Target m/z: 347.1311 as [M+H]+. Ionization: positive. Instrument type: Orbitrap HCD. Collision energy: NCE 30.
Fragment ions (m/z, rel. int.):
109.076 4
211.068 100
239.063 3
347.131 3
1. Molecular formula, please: C17H16F2N4O2
2. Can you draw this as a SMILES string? c1cnc(NC(=O)CN2CCN(c3ccc(F)c(F)c3)C2=O)cc1C
